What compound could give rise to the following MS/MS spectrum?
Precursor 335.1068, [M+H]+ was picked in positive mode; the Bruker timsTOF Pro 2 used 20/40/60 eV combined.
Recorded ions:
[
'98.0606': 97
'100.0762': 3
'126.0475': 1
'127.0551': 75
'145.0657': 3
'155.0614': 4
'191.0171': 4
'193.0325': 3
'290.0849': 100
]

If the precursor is [M+H]+, then M = 335.1068 - 1.0073 = 334.0995 Da.
formula_candidates=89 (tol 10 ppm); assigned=C16H18N2O4S; error=+2.4 ppm; rdbe=9
The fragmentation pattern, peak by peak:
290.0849 C15H16NO3S+, loss of formamide (or NH3 + CO) (CH3NO)
191.0171 C10H7O2S+, loss of C6H12N2O2
127.0551 C10H7+, loss of C6H12N2O4S
100.0762 C5H10NO+, loss of C11H9NO3S
98.0606 C5H8NO+, loss of C11H11NO3S
Interpreted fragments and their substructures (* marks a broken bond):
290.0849 *C1C(C)OCCN1S(=O)(=O)c1ccc2ccccc2c1
191.0171 *S(=O)(=O)c1ccc2ccccc2c1
127.0551 *c1ccc2ccccc2c1
100.0762 *C1C(C)OCCN1*
In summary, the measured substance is CC1OCCN(S(=O)(=O)c2ccc3ccccc3c2)C1C(N)=O, of composition C16H18N2O4S.
